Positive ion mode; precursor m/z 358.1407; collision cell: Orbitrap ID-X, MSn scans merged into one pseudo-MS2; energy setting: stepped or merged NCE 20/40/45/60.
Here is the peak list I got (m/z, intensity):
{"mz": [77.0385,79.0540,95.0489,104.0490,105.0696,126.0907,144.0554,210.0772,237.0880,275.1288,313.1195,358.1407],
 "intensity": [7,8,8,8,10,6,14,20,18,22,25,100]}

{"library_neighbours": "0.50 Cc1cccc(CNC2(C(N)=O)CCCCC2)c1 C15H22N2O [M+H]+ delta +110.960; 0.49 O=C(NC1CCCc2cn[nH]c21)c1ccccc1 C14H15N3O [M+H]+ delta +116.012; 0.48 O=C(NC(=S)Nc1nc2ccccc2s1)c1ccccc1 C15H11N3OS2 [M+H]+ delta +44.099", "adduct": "[M+H-H2O]+", "formula": "C19H17N7O2", "fragments": "237.0880 C12H9N6+; 210.0772 C11H8N5+; 105.0696 C8H9+; 104.0490 C7H6N+; 79.0540 C6H7+", "smiles": "Cc1ccc(Nc2nc3nonc3nc2NNC(=O)c2ccccc2)cc1C"}
